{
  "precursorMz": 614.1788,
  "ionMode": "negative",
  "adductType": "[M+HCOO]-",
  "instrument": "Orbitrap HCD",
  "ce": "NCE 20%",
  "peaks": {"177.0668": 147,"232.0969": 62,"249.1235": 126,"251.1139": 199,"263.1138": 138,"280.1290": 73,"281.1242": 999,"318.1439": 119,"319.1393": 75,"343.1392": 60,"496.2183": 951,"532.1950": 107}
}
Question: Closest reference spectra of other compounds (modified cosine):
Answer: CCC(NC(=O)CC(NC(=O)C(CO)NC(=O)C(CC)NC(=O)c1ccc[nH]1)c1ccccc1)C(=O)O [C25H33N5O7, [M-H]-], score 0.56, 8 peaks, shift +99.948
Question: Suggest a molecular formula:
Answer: C25H33Cl2N5O6
Question: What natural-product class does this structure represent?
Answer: Amino acids and Peptides > Oligopeptides
Question: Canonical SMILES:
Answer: CCC1NC(=O)C2C(Cl)C(Cl)CN2C(=O)C(CC)NC(=O)CC(c2ccccc2)NC(=O)C(CO)NC1=O
Question: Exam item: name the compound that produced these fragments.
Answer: actinc
Question: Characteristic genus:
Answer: Aster
